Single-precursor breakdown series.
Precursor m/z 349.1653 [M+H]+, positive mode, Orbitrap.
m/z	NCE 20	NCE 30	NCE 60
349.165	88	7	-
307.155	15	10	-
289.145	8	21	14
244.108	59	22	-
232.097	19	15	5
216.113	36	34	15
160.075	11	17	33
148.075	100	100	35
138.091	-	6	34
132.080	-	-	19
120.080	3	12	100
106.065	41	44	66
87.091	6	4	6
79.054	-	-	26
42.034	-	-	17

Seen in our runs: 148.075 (C9H10NO+) tops the low-energy scan, 120.080 (C8H10N+) tops the high-energy scan.
Product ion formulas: 307.155 C18H19N4O+, 289.145 C18H17N4+, 244.108 C13H14N3O2+, 216.113 C12H14N3O+, 160.075 C10H10NO+, 148.075 C9H10NO+, 132.080 C9H10N+, 120.080 C8H10N+
Predicted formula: C20H20N4O2
What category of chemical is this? Phenylpyrrolidines
Identify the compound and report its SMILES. c1c(-c2nc(C3CC(=O)N(c4ccccc4)C3)no2)cccc1N(C)C
